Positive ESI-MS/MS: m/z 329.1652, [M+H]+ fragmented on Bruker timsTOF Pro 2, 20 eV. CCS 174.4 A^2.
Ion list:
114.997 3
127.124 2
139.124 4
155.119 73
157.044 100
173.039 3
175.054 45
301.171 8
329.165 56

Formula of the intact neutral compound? C14H24N4O3S
Annotated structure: c1(S(=O)(=O)N2C(C)C(=O)N(C)C(C)C2C)cn(C(C)C)cn1
